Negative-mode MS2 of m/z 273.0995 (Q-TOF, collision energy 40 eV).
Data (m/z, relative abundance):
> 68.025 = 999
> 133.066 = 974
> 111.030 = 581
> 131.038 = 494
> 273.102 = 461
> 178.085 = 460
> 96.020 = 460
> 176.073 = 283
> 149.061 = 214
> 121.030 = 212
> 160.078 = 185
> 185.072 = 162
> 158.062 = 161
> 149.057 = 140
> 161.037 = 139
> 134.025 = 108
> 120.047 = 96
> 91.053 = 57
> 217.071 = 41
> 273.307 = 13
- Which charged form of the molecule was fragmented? [M-H]-
- So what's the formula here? C13H14N4O3
- Annotated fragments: 176.073 C10H10NO2-; 160.078 C10H10NO-; 149.061 C9H9O2-; 133.066 C9H9O-; 121.030 C7H5O2-; 111.030 C3H3N4O-; 96.020 C3H2N3O-; 68.025 C2H2N3-
- Degrees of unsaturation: 9
- Structure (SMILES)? O=C(NCc1cccc2c1OCCCO2)c1c[nH]nn1
